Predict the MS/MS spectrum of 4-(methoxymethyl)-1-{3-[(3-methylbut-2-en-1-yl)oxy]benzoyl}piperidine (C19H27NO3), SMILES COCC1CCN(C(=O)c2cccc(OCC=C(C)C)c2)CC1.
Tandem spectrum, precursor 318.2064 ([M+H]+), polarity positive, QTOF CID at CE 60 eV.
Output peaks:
strong (>30%): 93.0341 121.0293
medium (5-30%): 65.0390 92.0261
weak (<5%): 96.0813 120.0219
CCS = 185.2
